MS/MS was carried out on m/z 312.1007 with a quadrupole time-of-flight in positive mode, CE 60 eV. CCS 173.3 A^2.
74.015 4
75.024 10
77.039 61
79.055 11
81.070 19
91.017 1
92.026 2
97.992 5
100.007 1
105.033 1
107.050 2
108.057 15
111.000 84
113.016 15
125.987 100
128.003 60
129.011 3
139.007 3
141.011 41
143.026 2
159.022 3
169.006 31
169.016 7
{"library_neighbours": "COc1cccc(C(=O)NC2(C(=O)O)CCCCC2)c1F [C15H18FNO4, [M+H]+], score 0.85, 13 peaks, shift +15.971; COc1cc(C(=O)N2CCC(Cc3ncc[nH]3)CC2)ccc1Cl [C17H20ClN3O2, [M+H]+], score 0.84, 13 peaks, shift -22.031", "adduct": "[M+H]+", "formula": "C15H18ClNO4", "fragments": "169.006 C8H6ClO2+, 141.011 C7H6ClO+, 128.003 C6H5ClO+, 125.987 C6H3ClO+, 113.016 C6H6Cl+, 111.000 C6H4Cl+, 81.070 C6H9+, 77.039 C6H5+", "diagnostic_ions": "77.039 = phenyl", "rdbe": "7", "groups": "carboxylic acid, amide, methoxy, benzene ring, aryl chloride", "name": "4-(4-chloro-3-methoxybenzamido)cyclohexane-1-carboxylic acid", "smiles": "COc1cc(C(=O)NC2CCC(C(=O)O)CC2)ccc1Cl"}
